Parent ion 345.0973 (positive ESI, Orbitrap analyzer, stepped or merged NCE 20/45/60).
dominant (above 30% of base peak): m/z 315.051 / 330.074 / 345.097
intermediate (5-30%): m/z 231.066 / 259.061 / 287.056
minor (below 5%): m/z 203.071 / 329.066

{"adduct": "[M+H]+", "formula": "C18H16O7", "np_class": "Shikimates and Phenylpropanoids > Flavonoids", "smiles": "COc1cc(O)c2c(=O)c(OC)c(-c3ccc(O)c(OC)c3)oc2c1", "name": "Pachypodol", "reported_from": "Pogostemon cablin, Physalis coztomatl, Melicope viticina and 29 more"}
